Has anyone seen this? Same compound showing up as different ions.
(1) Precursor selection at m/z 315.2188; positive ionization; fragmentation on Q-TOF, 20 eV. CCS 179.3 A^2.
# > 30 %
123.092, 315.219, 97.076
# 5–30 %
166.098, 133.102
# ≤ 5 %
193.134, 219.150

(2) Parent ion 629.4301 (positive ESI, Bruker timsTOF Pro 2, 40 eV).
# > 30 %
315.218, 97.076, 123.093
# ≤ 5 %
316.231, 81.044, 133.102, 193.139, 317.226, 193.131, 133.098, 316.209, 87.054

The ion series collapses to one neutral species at 314.2115 from 315.2188 as [M+H]+, 314.2114 from 629.4301 as [2M+H]+.
Formula	C18H26N4O
Fragments	from the [M+H]+ precursor, 166.098 C8H12N3O+; 133.102 C10H13+; 123.092 C7H11N2+; 97.076 C5H9N2+
Smiles	n1c(C)c(C(C)NC(=O)NC(C)c2cc(C)cc(C)c2)cn1C
Name	3-[1-(1,3-dimethyl-1H-pyrazol-4-yl)ethyl]-1-[1-(3,5-dimethylphenyl)ethyl]urea
